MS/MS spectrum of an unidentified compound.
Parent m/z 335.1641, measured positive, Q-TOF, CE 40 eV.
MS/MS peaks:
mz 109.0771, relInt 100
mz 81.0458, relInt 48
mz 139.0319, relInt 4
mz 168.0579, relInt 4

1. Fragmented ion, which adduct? [M+H]+
2. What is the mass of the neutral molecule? 334.1560
3. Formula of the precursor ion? C17H24ClN4O+
4. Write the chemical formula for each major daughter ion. 168.0579 C9H11ClN+; 139.0319 C8H8Cl+; 109.0771 C6H9N2+; 81.0458 C4H5N2+
5. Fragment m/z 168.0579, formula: C9H11ClN+
6. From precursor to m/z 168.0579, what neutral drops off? C8H13N3O
7. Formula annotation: C17H23ClN4O
8. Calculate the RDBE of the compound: 8
9. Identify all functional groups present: amide; tertiary amine; benzene ring; pyrazole; aryl chloride
10. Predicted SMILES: CCn1nccc1CN(C)CC(=O)NCCc1ccc(Cl)cc1
